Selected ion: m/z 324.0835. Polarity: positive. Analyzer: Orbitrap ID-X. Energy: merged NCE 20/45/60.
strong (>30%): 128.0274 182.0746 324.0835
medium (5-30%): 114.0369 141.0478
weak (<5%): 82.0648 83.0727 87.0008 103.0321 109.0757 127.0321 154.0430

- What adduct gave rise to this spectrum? [M+H]+
- Elemental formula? C14H17N3O2S2
- Report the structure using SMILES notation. Cc1nsc(N2CCC(S(=O)(=O)c3ccccc3)CC2)n1
